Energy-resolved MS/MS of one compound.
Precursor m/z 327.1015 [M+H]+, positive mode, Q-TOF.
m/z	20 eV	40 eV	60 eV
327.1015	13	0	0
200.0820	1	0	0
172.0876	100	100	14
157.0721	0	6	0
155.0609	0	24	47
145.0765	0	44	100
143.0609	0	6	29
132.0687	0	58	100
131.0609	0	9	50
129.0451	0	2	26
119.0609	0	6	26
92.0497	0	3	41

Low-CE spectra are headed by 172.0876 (C10H10N3+); high-CE spectra are headed by 132.0687 (C8H8N2+).
fragments	172.0876 C10H10N3+; 155.0609 C10H7N2+; 145.0765 C9H9N2+; 143.0609 C9H7N2+; 132.0687 C8H8N2+; 131.0609 C8H7N2+; 129.0451 C8H5N2+; 119.0609 C7H7N2+
formula	C17H15ClN4O
smiles	O=C(CNc1ccccc1-n1cccn1)Nc1cccc(Cl)c1
